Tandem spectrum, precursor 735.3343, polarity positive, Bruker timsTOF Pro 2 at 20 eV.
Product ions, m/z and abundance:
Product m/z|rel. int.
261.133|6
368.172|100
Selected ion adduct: [2M+H]+
Proposed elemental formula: C19H21N5O3
